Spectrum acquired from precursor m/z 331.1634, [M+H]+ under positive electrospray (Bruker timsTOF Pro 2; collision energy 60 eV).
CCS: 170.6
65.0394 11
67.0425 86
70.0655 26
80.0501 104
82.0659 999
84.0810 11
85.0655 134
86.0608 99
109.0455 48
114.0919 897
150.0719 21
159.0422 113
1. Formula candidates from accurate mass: C16H21F3N2O2 (+1.9 ppm), C13H28ClFN2O2S (+5.2 ppm), C19H18N6 (-9.6 ppm); 46 CHNOPSFCl formulas within 10 ppm
2. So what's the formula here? C16H21F3N2O2
3. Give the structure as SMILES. COCC1(C(=O)N(C)Cc2ccccc2C(F)(F)F)CCCN1
